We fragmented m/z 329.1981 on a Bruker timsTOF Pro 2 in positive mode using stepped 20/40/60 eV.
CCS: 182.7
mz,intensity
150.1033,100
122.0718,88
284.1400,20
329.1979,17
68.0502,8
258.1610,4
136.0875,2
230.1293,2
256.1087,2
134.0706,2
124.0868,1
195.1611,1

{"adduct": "[M+H]+", "precursor_ion": "C18H25N4O2+", "neutral_losses": "C2H7N (dimethylamine or ethylamine) to 284.1400", "formula": "C18H24N4O2", "groups": "amide, benzene ring", "smiles": "CCNC(=O)c1cccc(C)c1OCc1nnc(C2CCC2)n1C"}
